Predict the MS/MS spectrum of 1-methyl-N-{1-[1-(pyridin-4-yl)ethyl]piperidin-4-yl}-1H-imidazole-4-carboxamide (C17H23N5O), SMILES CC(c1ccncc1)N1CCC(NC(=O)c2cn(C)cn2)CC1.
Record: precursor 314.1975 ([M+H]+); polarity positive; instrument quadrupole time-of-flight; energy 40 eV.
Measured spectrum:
(106.0659,100) <C7H8N+>;(109.0407,54) <C5H5N2O+>;(189.1398,17) <C12H17N2+>;(178.0985,12) <C9H12N3O+>;(84.0818,11) <C5H10N+>;(80.0510,7) <C5H6N+>;(108.0566,7) <C5H6N3+>;(126.0674,5) <C5H8N3O+>
CCS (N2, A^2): 176.5
